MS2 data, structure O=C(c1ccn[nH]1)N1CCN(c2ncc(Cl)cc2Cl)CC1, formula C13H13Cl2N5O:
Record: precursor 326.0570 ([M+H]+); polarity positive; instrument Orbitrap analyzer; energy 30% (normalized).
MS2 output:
abundant: 188.9981 [C7H7Cl2N2+],95.0239 [C4H3N2O+],138.0662 [C6H8N3O+],232.0404 [C9H12Cl2N3+],113.0345
less abundant: 283.0150 [C11H9Cl2N4O+],164.0819 [C8H10N3O+],326.0572 [C13H14Cl2N5O+]
low abundance: 94.0399 [C4H4N3+],230.0251 [C9H10Cl2N3+]
